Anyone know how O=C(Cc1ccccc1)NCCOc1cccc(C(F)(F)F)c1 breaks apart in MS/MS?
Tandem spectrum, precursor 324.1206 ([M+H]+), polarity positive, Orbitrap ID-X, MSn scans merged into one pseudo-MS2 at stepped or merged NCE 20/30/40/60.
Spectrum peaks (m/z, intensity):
44.049:40 51.023:2 63.023:3 65.038:23 91.054:100 143.030:3 162.091:28 206.079:97 284.109:14 324.120:13
